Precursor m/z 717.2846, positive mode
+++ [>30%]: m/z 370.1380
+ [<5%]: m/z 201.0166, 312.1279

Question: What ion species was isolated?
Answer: [2M+Na]+
Question: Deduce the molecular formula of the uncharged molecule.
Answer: C17H21N3O5
Question: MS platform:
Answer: Bruker timsTOF Pro 2
Question: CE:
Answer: 60 eV
Question: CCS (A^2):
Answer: 256.2
